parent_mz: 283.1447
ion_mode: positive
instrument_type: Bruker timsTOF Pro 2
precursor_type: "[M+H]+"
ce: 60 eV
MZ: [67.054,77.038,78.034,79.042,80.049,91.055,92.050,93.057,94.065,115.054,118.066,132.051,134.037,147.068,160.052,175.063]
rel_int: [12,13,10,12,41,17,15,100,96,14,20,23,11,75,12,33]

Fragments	147.068 C9H9NO+, 94.065 C6H8N+, 93.057 C6H7N+
Formula	C17H18N2O2
Rdbe	10
Smiles	c1(OC)cccc2cc(C(C)NCc3cccnc3)oc12
Name	[1-(7-methoxy-1-benzofuran-2-yl)ethyl][(pyridin-3-yl)methyl]amine
